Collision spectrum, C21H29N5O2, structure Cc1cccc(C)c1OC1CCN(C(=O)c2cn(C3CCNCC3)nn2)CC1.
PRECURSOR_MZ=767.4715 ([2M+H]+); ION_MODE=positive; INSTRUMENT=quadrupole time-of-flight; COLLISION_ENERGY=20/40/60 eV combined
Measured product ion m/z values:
• 82.066 — 3 <C5H8N+>;
• 84.081 — 13 <C5H10N+>;
• 151.087 — 6;
• 206.155 — 9 <C13H20NO+>;
• 262.168 — 5 <C13H20N5O+>;
• 273.161 — 2;
• 301.166 — 4 <C16H21N4O2+>;
• 384.241 — 100 <C21H30N5O2+>
Ion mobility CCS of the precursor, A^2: 295.0
